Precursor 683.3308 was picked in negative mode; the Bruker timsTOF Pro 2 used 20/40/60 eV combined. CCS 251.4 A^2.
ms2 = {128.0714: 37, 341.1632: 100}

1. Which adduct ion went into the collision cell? [2M-H]-
2. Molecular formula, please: C18H22N4O3
3. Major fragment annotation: 341.1632 C18H21N4O3-, 128.0714 C6H10NO2-
4. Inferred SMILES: Cc1ccc(-n2nnc(CC(=O)N3CCCCC3C(=O)O)c2C)cc1
